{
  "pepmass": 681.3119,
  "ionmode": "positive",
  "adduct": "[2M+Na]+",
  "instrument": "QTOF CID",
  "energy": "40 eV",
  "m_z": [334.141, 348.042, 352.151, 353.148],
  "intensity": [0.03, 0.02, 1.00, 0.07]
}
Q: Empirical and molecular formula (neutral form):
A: C15H19N7O2
